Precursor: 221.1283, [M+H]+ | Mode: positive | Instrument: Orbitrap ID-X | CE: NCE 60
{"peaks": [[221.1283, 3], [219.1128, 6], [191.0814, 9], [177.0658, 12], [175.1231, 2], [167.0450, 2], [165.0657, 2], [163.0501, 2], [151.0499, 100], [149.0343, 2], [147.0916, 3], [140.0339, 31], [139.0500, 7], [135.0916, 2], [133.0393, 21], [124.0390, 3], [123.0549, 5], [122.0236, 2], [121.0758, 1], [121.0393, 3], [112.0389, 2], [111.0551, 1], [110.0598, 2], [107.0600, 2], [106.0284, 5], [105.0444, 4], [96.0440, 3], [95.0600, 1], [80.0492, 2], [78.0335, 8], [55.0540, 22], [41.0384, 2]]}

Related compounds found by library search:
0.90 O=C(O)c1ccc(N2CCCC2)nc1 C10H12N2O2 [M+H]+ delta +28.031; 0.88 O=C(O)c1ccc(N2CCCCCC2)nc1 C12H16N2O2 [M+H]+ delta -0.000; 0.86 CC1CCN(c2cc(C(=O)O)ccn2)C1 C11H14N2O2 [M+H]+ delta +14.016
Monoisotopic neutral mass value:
220.1212
Based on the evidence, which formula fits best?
C12H16N2O2
Which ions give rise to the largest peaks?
191.0814 C10H11N2O2+, 177.0658 C9H9N2O2+, 151.0499 C7H7N2O2+, 133.0393 C7H5N2O+, 55.0540 C4H7+
Substructure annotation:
carboxylic acid, pyridine, piperidine
In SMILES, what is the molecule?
CC1CCN(c2ccc(C(=O)O)cn2)CC1
